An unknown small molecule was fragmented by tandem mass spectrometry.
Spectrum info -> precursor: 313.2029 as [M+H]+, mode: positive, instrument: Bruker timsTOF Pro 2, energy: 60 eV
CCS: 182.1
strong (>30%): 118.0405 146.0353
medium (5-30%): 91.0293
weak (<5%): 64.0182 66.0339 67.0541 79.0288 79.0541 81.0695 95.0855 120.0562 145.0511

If [M+H]+ is correct, the neutral compound is 313.2029 - 1.0073 = 312.1956 Da.
Formula: C18H24N4O, +2.0 ppm, RDBE 9 (one of 20 candidates at 10 ppm).
Working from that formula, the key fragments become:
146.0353 C7H4N3O+, loss of C11H21N
145.0511 C7H5N4+, loss of C11H20O
118.0405 C6H4N3+, loss of C12H21NO
66.0339 C4H4N+, loss of C14H21N3O
Final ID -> O=C(c1cn2cccnc2n1)N1CCCC1CC1CCCCC1 | C18H24N4O
